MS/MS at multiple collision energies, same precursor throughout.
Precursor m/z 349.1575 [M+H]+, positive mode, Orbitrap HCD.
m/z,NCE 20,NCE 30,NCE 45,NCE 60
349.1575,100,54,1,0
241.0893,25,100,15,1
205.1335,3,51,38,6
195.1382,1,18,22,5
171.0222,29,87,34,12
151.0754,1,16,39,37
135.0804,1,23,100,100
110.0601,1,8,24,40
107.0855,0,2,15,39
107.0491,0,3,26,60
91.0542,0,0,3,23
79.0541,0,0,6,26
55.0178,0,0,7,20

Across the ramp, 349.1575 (C18H25N2O3S+) is the base peak at the low end and 135.0804 (C9H11O+) at the high end.
- What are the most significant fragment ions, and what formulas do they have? 241.0893 C12H17O3S+, 171.0222 C6H7N2O2S+, 135.0804 C9H11O+, 107.0855 C8H11+, 91.0542 C7H7+
- From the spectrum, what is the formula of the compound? C18H24N2O3S
- Tentative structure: CCCOc1ccc(S(=O)(=O)NCc2ccccn2)cc1C(C)C
